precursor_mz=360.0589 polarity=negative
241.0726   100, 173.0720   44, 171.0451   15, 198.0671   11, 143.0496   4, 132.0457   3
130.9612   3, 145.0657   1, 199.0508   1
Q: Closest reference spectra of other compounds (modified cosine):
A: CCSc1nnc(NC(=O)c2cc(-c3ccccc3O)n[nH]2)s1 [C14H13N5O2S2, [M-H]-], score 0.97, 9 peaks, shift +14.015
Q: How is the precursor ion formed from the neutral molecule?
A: [M-H]-
Q: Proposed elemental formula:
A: C15H15N5O2S2
Q: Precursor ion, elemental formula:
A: C15H14N5O2S2-
Q: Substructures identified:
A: amide; phenol; thioether; benzene ring; pyrazole
Q: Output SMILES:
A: CCSc1nnc(NC(=O)c2cc(-c3cc(C)ccc3O)n[nH]2)s1
Q: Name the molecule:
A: N-[5-(ethylsulfanyl)-1,3,4-thiadiazol-2-yl]-3-(2-hydroxy-5-methylphenyl)-1H-pyrazole-5-carboxamide
Q: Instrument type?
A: Bruker timsTOF Pro 2
Q: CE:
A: 40 eV
Q: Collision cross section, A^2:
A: 188.9
